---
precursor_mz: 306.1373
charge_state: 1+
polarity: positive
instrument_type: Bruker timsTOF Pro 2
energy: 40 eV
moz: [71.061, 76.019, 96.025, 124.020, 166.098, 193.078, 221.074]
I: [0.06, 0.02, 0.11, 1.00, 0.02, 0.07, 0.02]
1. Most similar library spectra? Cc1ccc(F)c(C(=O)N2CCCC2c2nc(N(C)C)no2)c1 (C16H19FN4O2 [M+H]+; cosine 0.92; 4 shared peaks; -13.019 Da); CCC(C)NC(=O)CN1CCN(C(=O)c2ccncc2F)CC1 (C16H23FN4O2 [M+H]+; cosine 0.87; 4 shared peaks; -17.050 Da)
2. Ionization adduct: [M+H]+
3. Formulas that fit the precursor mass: C9H19F4N5S (+1.0 ppm), C8H18F3N5O4 (-3.5 ppm), C14H16FN5O2 (+4.0 ppm), C15H25Cl2NO (-4.2 ppm); 31 CHNOPSFCl formulas within 10 ppm
4. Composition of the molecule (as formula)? C14H16FN5O2
5. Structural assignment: CN(C)c1noc(C2CCCN2C(=O)c2ccncc2F)n1
